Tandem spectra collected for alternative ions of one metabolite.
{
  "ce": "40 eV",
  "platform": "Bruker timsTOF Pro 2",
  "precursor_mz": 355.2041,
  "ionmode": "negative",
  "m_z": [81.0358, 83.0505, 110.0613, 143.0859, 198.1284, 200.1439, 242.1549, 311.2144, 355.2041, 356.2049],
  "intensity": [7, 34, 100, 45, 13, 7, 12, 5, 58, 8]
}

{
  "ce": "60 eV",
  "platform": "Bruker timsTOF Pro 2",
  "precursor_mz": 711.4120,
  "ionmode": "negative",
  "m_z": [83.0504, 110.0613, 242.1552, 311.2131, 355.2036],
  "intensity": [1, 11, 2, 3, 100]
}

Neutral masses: 356.2114 from 355.2041 as [M-H]-, 356.2096 from 711.4120 as [2M-H]-.
Identify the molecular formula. C21H28N2O3. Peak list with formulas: from the [M-H]- precursor, 242.1549 C16H20NO-, 198.1284 C14H16N-, 143.0859 C11H11-, 110.0613 C6H8NO-, 83.0505 C5H7O-. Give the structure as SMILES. O=C(O)C1CCC(C(=O)N2CCC3(CCc4ccccc4C3)CC2)CN1.
